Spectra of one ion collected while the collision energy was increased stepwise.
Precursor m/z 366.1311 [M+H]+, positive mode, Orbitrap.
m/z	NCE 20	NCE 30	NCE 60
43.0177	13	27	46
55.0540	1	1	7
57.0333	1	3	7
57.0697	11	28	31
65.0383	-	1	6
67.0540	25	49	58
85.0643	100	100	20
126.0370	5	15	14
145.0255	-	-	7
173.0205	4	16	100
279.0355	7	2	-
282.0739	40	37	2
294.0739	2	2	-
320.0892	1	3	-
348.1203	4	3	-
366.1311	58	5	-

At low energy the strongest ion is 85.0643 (C5H9O+), but at high energy 173.0205 (C8H4F3O+) outgrows it.
- Provide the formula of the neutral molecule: C19H18F3NO3
- Compound: N-[4-(tetrahydro-2-furanylmethoxy)phenyl]-3-(trifluoromethyl)benzamide
- Elucidated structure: O=C(Nc1ccc(OCC2CCCO2)cc1)c1cccc(C(F)(F)F)c1
